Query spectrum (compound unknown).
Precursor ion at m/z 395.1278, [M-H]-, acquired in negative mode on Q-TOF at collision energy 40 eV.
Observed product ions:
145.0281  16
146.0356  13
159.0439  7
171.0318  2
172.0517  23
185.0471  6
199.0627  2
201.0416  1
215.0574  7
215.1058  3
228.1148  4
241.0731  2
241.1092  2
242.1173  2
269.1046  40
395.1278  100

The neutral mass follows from [M-H]- as 395.1278 + 1.0073 = 396.1351 Da.
162 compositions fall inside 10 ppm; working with C21H21ClN4O2 (-0.6 ppm; RDBE 13).
Fragments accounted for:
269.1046 C14H13N4O2-, loss of C7H7Cl
215.0574 C10H7N4O2-, loss of C11H13Cl
185.0471 C9H5N4O-, loss of C12H15ClO
146.0356 C7H4N3O-, loss of C14H16ClNO
Substructures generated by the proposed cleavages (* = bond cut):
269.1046 *C1CCCCCN1C(=O)c1cc2c(=O)[nH]cnc2cn1
215.0574 *CCN(*)C(=O)c1cc2c(=O)[nH]cnc2cn1
146.0356 *c1cc2c(=O)[nH]cnc2cn1
Compound: O=C(c1cc2c(=O)[nH]cnc2cn1)N1CCCCCC1Cc1ccccc1Cl; Formula: C21H21ClN4O2
